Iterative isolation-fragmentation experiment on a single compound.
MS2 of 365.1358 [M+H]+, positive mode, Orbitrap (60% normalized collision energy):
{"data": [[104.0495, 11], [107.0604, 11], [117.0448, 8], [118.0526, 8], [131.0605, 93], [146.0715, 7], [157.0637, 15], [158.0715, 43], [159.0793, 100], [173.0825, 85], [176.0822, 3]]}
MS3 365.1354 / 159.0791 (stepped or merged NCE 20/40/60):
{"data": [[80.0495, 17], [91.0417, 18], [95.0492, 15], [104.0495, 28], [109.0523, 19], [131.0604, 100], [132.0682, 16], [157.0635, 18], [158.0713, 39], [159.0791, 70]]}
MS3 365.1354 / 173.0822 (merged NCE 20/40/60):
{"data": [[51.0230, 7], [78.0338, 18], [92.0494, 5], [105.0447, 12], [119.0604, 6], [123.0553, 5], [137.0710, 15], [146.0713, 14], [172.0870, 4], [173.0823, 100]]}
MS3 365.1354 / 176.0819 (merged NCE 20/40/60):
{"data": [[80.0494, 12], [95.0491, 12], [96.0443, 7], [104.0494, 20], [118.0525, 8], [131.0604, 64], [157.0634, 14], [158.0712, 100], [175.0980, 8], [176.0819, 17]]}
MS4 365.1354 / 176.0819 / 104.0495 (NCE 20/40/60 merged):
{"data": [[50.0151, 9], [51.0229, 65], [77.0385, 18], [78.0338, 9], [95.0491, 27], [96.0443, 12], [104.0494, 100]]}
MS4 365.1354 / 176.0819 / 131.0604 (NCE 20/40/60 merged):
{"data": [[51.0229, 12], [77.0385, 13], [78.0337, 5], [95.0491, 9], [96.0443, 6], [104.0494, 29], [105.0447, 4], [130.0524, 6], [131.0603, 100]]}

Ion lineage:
C18H17N6O3+, minus C9H8N3O3 gives C9H9N3+
C18H17N6O3+, minus C9H8N2O3 gives C9H9N4+
C18H17N6O3+, minus C9H7N3O2 gives C9H10N3O+, minus CH3NO gives C8H7N2+
FORMULA: C18H16N6O3
SMILES: O=C(CCc1nc(-c2ccco2)no1)NCc1ccnc(-n2ccnc2)c1
